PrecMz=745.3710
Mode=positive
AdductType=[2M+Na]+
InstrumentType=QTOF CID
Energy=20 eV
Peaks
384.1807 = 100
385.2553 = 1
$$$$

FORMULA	C21H23N5O
FRAGMENTS	384.1807 C21H23N5NaO+
